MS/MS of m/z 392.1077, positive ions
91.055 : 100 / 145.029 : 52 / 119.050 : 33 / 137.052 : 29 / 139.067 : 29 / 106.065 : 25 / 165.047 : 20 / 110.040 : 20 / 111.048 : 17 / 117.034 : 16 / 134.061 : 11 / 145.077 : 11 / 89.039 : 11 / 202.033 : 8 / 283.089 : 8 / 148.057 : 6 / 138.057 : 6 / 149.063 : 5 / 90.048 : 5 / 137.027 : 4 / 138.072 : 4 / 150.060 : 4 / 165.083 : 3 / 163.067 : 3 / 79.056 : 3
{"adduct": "[M+H]+", "candidate_formulas": "C18H18FN3O4S (+0.6 ppm), C14H18FN3O9 (-5.8 ppm), C14H22Cl2F3N3O2 (-9.4 ppm); 149 CHNOPSFCl formulas within 10 ppm", "formula": "C18H18FN3O4S", "fragments": "283.089 C16H15N2OS+, 202.033 C8H9FNO2S+, 165.047 C8H9N2S+, 139.067 C7H8FN2+, 137.052 C7H6FN2+, 110.040 C6H5FN+, 106.065 C7H8N+, 91.055 C7H7+", "groups": "amide, aniline nitrogen, sulfonamide, benzene ring, aryl fluoride", "smiles": "NC(=O)c1ccc(CC(=O)Nc2cc(N3CCCS3(=O)=O)ccc2F)cc1", "instrument": "Bruker timsTOF Pro 2", "collision_energy": "60 eV", "ccs": "179.3"}
